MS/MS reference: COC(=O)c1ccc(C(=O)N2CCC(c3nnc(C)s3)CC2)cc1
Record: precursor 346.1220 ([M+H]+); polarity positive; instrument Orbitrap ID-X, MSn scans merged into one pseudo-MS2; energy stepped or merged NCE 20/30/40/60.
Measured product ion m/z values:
(75.023,0.61) [C6H3+] (103.018,0.44) [C7H3O+] (119.013,0.43) [C7H3O2+] (120.020,0.22) [C7H4O2+] (135.044,0.20) [C8H7O2+] (163.039,1.00) [C9H7O3+] (163.050,0.29) (346.122,0.40) [C17H20N3O3S+]
